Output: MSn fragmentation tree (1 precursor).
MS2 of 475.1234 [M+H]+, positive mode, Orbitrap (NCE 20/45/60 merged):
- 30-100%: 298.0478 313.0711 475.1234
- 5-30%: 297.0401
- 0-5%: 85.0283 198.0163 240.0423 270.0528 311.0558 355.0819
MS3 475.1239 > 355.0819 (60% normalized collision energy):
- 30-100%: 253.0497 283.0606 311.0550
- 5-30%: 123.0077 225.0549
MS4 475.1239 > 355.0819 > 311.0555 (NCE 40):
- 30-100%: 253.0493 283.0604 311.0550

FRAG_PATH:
C23H23O11+ -(C4H8O4)-> C19H15O7+ -(C2H4O)-> C17H11O6+
formula: C23H22O11
np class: Shikimates and Phenylpropanoids; Isoflavonoids
smiles: COc1c2c(cc3occ(-c4ccc(OC5OC(CO)C(O)C(O)C5O)cc4)c(=O)c13)OCO2
name: 5-Methoxy-4'-(beta-D-glucopyranosyloxy)-6,7-(methylenedioxy)isoflavone
